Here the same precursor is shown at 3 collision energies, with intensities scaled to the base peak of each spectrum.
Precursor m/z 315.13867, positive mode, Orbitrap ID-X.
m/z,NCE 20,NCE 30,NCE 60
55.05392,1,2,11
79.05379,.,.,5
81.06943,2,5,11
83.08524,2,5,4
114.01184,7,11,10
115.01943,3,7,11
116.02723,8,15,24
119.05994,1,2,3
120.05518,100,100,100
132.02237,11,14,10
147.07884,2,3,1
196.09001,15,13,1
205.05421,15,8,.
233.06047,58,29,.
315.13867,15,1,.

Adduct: [M+H]+. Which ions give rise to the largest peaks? 233.06047 C9H9N6S+; 196.09001 C9H14N3S+; 120.05518 C6H6N3+; 116.02723 C3H6N3S+; 115.01943 C3H5N3S+; 114.01184 C3H4N3S+; 81.06943 C6H9+; 55.05392 C4H7+. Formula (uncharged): C15H18N6S. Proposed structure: c1(Cn2nnc3ccccc32)n[nH]c(=S)n1C1CCCCC1.
